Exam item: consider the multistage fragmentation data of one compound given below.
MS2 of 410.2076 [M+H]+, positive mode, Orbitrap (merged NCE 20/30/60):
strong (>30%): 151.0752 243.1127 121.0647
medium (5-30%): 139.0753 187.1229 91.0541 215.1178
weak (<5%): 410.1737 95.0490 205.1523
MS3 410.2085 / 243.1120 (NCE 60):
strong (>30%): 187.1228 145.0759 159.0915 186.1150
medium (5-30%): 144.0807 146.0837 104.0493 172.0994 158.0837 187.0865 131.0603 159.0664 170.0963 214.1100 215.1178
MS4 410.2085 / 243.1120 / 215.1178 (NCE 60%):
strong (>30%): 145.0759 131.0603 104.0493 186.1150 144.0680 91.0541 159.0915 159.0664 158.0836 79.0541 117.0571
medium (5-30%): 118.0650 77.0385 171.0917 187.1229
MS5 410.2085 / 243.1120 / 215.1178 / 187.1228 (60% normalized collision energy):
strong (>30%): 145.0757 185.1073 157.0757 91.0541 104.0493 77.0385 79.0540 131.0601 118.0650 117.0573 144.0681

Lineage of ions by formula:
C23H28N3O4+, minus C9H13NO2 gives C14H15N2O2+, minus CO gives C13H15N2O+, minus CO gives C12H15N2+
Give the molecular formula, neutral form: C23H27N3O4. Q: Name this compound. N-[(2,4-DIMETHOXYPHENYL)METHYL]-5-METHYL-6-OXO-5H,6H,6AH,7H,8H,9H,10H-PYRIDO[1,2-A]QUINOXALINE-3-CARBOXAMIDE. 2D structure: O(C)c1ccc(CNC(=O)c2ccc3c(c2)N(C)C(=O)C2CCCCN32)c(OC)c1.
